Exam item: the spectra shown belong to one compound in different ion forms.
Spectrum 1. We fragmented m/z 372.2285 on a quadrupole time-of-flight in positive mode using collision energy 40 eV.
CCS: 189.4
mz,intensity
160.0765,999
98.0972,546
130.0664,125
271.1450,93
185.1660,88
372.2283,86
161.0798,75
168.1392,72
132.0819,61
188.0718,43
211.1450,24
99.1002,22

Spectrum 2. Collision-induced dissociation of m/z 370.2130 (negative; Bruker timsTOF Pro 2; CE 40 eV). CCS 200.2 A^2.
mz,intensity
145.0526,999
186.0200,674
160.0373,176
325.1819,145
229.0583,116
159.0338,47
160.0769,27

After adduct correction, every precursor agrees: 371.2212 from 372.2285 as [M+H]+; 371.2203 from 370.2130 as [M-H]-.
Neutral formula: C21H29N3O3. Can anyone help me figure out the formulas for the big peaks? from the [M-H]- precursor, 145.0526 C9H7NO-. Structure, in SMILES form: COc1cccc2[nH]cc(CC(=O)NC3CCN(CC4CCOC4)CC3)c12. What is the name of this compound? 2-(4-methoxy-1H-indol-3-yl)-N-{1-[(oxolan-3-yl)methyl]piperidin-4-yl}acetamide.
